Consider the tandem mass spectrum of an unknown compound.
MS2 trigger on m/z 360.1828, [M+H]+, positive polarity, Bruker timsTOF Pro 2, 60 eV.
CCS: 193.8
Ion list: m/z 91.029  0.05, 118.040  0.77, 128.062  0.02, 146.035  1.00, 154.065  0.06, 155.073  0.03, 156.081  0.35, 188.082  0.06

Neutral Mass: 359.1746
Precursor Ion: C21H22N5O+
Fragments: 156.081 C11H10N+, 146.035 C7H4N3O+, 118.040 C6H4N3+
Formula: C21H21N5O
Rdbe: 14
Groups: amide, benzene ring, pyridine, pyrazole
Smiles: CC(C)n1ncc2cc(C(=O)NCCc3cccc4cccnc34)cnc21
